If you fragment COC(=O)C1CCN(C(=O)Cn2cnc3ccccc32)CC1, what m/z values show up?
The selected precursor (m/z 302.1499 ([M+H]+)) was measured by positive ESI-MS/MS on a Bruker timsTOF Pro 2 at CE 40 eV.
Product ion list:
(80.050, 34), (81.034, 49), (82.066, 942), (96.081, 43), (113.061, 420), (124.076, 28), (131.061, 234), (142.087, 253), (156.103, 1000), (159.056, 106), (184.098, 34), (302.151, 237).
